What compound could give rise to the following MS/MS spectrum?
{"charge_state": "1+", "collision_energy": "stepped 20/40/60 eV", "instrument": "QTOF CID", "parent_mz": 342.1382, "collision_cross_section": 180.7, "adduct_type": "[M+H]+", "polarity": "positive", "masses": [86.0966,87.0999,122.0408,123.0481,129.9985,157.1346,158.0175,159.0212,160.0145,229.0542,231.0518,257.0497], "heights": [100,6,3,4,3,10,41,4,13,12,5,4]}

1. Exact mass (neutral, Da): 341.1306
2. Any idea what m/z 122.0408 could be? C7H5FN+
3. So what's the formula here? C16H21ClFN3O2
4. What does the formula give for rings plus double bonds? 7
5. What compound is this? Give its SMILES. CC(NC(=O)CNc1ccc(Cl)c(F)c1)C(=O)N1CCCCC1
6. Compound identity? 2-[(4-chloro-3-fluorophenyl)amino]-N-[1-oxo-1-(piperidin-1-yl)propan-2-yl]acetamide
